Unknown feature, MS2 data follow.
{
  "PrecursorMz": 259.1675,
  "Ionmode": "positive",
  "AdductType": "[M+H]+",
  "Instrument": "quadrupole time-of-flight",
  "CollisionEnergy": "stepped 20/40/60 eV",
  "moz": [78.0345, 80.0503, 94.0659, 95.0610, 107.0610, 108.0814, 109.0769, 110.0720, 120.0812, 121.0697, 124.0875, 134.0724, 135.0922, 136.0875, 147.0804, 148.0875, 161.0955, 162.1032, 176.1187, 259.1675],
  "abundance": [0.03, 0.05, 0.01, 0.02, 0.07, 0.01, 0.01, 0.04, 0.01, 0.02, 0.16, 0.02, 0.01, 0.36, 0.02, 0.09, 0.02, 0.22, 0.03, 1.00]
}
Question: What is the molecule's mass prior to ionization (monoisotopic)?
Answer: 258.1593
Question: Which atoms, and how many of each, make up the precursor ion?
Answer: C13H19N6+
Question: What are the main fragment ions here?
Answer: 162.1032 C9H12N3+; 136.0875 C7H10N3+; 124.0875 C6H10N3+
Question: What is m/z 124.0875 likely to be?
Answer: C6H10N3+
Question: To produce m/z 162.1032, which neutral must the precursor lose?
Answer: C4H7N3
Question: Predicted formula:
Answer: C13H18N6
Question: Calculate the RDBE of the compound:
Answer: 8
Question: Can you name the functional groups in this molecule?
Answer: aniline nitrogen; pyrimidine
Question: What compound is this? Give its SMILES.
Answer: c1(C)nnc2n1CC(Nc1ncc(C)c(C)n1)CC2
Question: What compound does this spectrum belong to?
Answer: 4,5-dimethyl-N-{3-methyl-5H,6H,7H,8H-[1,2,4]triazolo[4,3-a]pyridin-6-yl}pyrimidin-2-amine
